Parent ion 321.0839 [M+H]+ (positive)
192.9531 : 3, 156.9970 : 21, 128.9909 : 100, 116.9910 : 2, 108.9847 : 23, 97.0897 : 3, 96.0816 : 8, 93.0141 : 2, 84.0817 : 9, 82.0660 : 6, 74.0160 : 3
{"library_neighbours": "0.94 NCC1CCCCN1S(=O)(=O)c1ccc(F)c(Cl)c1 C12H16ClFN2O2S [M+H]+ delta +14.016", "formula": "C13H18ClFN2O2S", "smiles": "CNCC1CCN(S(=O)(=O)c2cc(F)ccc2Cl)CC1", "instrument": "Bruker timsTOF Pro 2", "collision_energy": "60 eV", "ccs": "166.1"}
